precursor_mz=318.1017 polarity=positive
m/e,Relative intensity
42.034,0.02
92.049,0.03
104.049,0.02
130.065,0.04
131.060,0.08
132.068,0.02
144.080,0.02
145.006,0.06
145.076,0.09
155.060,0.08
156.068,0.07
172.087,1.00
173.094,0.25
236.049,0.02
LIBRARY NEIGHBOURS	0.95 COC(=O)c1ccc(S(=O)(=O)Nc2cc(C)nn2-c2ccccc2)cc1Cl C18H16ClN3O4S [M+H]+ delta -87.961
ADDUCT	[M+H]+
FORMULA	C14H15N5O2S
GROUPS	sulfonamide; benzene ring; pyrazole
SMILES	Cc1cc(NS(=O)(=O)c2cnn(C)c2)n(-c2ccccc2)n1
INSTRUMENT	Orbitrap ID-X
COLLISION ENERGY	NCE 45
